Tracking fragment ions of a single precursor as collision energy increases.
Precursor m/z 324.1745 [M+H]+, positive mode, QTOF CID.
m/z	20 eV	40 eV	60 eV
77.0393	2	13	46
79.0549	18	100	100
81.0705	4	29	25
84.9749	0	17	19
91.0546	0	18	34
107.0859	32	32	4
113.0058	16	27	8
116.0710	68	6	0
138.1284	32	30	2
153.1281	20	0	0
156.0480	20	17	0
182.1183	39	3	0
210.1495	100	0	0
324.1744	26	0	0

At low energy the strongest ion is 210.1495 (C12H20NO2+), but at high energy 79.0549 (C6H7+) outgrows it.
Q: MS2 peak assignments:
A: 210.1495 C12H20NO2+, 182.1183 C10H16NO2+, 153.1281 C10H17O+, 138.1284 C9H16N+, 107.0859 C8H11+, 91.0546 C7H7+, 81.0705 C6H9+, 79.0549 C6H7+
Q: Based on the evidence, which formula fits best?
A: C16H25N3O2S
Q: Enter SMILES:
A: CCOC1CC(N(C)C(=O)c2snnc2CC)C12CCCC2
